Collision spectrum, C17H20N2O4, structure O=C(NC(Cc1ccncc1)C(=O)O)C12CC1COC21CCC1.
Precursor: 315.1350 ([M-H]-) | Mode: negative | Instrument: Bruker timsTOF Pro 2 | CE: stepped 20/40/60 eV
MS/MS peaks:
strong (>30%): 315.1347 [C17H19N2O4-] 148.0408 [C8H6NO2-]
medium (5-30%): 166.0869 [C9H12NO2-] 104.0498 [C7H6N-] 92.0498 [C6H6N-] 78.0342 [C5H4N-]
Ion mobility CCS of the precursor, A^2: 185.4
